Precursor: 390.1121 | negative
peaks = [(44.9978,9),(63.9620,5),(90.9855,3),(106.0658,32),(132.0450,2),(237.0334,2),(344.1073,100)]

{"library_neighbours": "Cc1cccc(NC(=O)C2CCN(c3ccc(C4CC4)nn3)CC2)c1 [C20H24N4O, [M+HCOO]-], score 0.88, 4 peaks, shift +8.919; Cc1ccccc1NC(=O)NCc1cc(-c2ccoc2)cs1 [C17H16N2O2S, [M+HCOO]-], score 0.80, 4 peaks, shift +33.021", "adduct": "[M+HCOO]-", "formula": "C17H19N3O3S", "neutral_losses": "CH2O2 (formic acid from the adduct) to 344.1073", "smiles": "Cc1ccc(CC(=O)Nc2cccc(N3CCCS3(=O)=O)c2)cn1", "instrument": "Orbitrap ID-X", "collision_energy": "stepped or merged NCE 15/20/60"}
